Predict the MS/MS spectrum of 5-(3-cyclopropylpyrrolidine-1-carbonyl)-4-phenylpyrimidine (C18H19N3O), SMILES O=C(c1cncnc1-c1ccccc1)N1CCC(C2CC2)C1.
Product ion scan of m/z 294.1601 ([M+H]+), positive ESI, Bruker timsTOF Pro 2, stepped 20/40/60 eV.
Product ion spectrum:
STRONG: m/z 130.066 158.061 185.072 [C11H9N2O+] 294.160 [C18H20N3O+]
MEDIUM: m/z 77.039 [C6H5+] 103.054 104.050 [C7H6N+] 110.097 [C7H12N+] 115.055 128.050 140.050 [C10H6N+] 159.045 [C8H5N3O+] 183.056 [C11H7N2O+]
Ion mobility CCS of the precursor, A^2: 173.4
